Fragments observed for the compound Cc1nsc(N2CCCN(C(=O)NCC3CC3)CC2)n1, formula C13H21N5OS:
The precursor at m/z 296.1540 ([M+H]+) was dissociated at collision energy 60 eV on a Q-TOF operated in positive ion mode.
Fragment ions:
5–30 %	69.0445 70.0282 71.9902 73.0103 84.0805 98.0711 102.0379 110.0712 116.0283 141.0489
> 30 %	74.0056 86.0058 87.0008 88.0215 101.0168 113.0173 115.0327 128.0281 142.0440 156.0584
Ion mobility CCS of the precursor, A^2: 162.8
